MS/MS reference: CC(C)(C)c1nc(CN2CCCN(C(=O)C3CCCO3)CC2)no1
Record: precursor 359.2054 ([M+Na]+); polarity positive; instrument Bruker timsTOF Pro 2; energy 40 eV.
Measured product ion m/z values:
strong (>30%): 168.103
medium (5-30%): 71.048 98.061 113.109 137.043 165.055 211.144
weak (<5%): 111.094 112.101 156.104 157.103 211.151
Collision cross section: 185.0
